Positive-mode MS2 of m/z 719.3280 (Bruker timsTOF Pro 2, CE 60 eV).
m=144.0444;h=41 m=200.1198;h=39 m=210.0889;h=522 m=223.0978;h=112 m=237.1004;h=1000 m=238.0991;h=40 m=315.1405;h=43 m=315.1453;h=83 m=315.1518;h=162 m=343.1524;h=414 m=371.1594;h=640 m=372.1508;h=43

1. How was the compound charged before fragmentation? [2M+Na]+
2. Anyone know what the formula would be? C19H20N6O
3. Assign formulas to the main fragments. 371.1594 C19H20N6NaO+, 210.0889 C12H13NNaO+, 144.0444 C9H6NO+
4. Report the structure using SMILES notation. O=C(NC1(c2nnn(Cc3ccncc3)n2)CCCC1)c1ccccc1
